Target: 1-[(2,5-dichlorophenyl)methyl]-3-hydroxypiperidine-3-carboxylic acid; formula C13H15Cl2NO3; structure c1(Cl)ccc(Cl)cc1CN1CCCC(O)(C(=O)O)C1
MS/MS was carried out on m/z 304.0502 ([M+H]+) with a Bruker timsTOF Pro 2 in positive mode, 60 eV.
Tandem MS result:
m/z:
158.9766 122.9998 124.0072 89.0386 98.9998 132.9612 72.9834
I:
1.00 0.43 0.22 0.18 0.12 0.07 0.03
ann:
[C7H5Cl2+] [C7H4Cl+] [C7H5Cl+] [C7H5+] - - -
